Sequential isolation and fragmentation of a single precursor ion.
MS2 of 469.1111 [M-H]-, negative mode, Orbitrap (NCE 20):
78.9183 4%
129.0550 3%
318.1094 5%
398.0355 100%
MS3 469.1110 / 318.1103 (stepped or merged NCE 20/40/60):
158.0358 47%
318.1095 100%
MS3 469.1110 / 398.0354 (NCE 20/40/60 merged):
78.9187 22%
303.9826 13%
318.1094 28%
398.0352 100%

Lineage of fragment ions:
C20H22BrN8O-, minus C4H10BrN gives C16H12N7O-
C20H22BrN8O-, minus C4H9N gives C16H13BrN7O-
Formula	C20H23BrN8O
Smiles	O=C(Nc1cccc(Nc2ncc(Br)c(NCCc3cnc[nH]3)n2)c1)N1CCCC1
